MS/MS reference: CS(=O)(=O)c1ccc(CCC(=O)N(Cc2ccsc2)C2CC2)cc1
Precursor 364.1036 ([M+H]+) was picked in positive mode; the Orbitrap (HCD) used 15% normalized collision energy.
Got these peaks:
<peaks>
70.0650 (rel. 60)
97.0105 (rel. 100)
137.0418 (rel. 3)
154.0683 (rel. 61)
280.1003 (rel. 19)
364.1030 (rel. 24)
</peaks>
